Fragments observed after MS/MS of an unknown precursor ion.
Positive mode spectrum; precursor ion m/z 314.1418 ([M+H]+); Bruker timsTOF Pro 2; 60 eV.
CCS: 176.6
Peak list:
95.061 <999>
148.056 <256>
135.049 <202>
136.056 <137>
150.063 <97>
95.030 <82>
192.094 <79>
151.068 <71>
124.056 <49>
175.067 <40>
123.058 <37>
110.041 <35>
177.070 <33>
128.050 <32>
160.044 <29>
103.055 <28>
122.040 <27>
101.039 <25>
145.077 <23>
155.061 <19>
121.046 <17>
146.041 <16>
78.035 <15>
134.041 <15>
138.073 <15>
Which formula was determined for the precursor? C16H17FN5O+. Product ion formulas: 192.094 C10H11FN3+; 175.067 C10H8FN2+; 95.030 C6H4F+. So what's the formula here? C16H16FN5O. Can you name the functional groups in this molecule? amide; benzene ring; pyrazole; aryl fluoride. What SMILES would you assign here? Cc1cc(CC(=O)Nc2cc(C)n(-c3cccc(F)c3)n2)n[nH]1.
